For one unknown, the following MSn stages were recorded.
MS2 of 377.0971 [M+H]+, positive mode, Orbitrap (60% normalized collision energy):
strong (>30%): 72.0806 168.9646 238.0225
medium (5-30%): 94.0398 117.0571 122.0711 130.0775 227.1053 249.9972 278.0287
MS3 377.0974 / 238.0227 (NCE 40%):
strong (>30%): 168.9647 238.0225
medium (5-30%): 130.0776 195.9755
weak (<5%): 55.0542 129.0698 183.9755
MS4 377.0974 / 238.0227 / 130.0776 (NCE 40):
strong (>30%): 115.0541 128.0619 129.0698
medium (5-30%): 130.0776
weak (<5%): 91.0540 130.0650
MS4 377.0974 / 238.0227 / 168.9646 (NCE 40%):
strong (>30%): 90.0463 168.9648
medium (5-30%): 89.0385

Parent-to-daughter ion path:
C17H22BrN4O+, minus C6H9N3O gives C11H13BrN+, minus C4H7N gives C7H6Br+
Predicted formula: C17H21BrN4O. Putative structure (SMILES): CCn1cc(NC(=O)C(c2ccc(Br)cc2)N2CCCC2)cn1.
